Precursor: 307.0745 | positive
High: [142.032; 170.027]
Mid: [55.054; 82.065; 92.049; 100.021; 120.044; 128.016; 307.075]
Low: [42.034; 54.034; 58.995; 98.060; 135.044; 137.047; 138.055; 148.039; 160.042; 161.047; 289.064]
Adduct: [M+H]+
Neutral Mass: 306.0674
Formula: C14H14N2O4S
Smiles: Cc1nc(SCC(=O)Nc2ccc3c(c2)OCO3)oc1C
Instrument: Orbitrap ID-X
Collision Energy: NCE 20/30/60 merged
